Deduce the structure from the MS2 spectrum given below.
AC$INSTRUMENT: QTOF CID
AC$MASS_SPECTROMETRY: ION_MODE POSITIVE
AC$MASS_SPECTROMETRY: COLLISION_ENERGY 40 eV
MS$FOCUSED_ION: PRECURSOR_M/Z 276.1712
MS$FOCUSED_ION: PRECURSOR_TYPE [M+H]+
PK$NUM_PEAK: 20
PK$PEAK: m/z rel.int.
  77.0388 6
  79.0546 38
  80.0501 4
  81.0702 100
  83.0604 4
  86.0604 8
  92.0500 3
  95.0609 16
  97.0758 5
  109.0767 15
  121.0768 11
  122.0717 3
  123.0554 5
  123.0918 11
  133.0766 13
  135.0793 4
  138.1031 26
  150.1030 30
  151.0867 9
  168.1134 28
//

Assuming [M+H]+, what neutral mass results? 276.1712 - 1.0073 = 275.1639 Da.
How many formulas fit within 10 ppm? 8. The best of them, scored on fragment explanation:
C8H21N9S -0.5 ppm, 94%
C15H21N3O2 +2.0 ppm, 100%
C12H22FN3O3 -2.2 ppm, 75%
C10H22ClN7 +5.1 ppm, 73%
C8H18FN9O +7.6 ppm, 96%
best_formula=C15H21N3O2 ppm_error=+2.0 rdbe=7
Main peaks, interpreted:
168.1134 C8H14N3O+, loss of C7H8O
150.1030 C8H12N3+, loss of C7H10O2
138.1031 C7H12N3+, loss of C8H10O2
81.0702 C6H9+, loss of C9H13N3O2
79.0546 C6H7+, loss of C9H15N3O2
Substructure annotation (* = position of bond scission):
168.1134 *NC1CCOC1c1cnn(C)c1
81.0702 *C1CC=CCC1
79.0546 *C1CC=CCC1
It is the C15H21N3O2 compound drawn as Cn1cc(C2OCCC2NC(=O)C2CC=CCC2)cn1.
Note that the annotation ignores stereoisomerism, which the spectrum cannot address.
